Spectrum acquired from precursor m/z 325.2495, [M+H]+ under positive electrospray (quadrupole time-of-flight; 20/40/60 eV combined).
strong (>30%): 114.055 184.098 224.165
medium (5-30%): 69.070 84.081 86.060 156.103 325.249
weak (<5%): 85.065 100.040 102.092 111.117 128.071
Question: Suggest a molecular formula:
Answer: C18H32N2O3
Question: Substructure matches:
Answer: amide, alcohol, piperidine
Question: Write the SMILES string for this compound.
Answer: CC(C1CCCCC1)N(C)C(=O)CCC(=O)N1CCC(O)CC1
